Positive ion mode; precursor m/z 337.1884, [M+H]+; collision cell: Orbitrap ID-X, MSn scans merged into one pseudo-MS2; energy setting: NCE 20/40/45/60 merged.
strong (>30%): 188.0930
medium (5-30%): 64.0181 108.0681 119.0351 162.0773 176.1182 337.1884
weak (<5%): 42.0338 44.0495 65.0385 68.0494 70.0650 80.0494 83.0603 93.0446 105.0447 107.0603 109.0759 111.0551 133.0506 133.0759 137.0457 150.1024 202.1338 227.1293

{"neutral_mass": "336.1811", "precursor_ion": "C17H21N8+", "formula": "C17H20N8", "rdbe": "12", "groups": "piperazine, pyrazole, pyrimidine", "smiles": "Cc1cc(N2CCN(c3ncnc4[nH]ncc34)CC2)nc(C2CC2)n1", "name": "2-cyclopropyl-4-methyl-6-(4-{1H-pyrazolo[3,4-d]pyrimidin-4-yl}piperazin-1-yl)pyrimidine"}
